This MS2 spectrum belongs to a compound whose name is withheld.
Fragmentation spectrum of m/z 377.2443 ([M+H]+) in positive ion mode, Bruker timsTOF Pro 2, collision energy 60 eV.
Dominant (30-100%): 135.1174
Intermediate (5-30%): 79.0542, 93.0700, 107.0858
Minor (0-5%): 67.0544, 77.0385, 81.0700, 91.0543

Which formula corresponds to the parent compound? C21H32N2O4. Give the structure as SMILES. O=C(C(C(=O)N1CCOCC1)C12CC3CC(CC(C3)C1)C2)N1CCOCC1.
